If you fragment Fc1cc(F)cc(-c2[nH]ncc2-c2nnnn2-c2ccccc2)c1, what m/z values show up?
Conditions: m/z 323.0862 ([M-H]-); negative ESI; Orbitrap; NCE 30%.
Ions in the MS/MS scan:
295.079 100
274.065 92
138.015 55
268.068 45
275.073 41
218.040 41
247.054 24 C10H5F2N6-
145.020 14
